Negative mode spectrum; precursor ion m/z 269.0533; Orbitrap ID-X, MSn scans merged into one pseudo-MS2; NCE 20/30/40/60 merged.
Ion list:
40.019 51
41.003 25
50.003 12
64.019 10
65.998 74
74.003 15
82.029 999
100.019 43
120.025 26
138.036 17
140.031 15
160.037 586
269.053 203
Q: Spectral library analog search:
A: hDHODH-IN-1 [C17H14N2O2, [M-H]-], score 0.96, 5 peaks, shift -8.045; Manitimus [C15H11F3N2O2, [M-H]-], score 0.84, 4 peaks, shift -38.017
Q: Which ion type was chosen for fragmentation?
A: [M-H]-
Q: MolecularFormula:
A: C12H9F3N2O2
Q: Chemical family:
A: Anilides
Q: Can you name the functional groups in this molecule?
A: amide, benzene ring, trifluoromethyl
Q: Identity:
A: leflunomide
Q: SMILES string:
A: Cc1oncc1C(=O)Nc1ccc(C(F)(F)F)cc1
